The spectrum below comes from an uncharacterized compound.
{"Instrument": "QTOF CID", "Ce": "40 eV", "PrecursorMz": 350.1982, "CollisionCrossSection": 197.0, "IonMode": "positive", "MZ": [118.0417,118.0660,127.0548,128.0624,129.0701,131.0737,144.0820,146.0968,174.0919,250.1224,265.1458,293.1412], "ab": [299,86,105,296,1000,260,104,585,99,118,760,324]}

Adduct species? [M+H]+. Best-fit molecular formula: C20H23N5O. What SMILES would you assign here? CCc1nnc(NCc2ccc(C(=O)NC3CC3)cc2)c(C#N)c1CC. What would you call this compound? 4-{[(4-cyano-5,6-diethylpyridazin-3-yl)amino]methyl}-N-cyclopropylbenzamide.
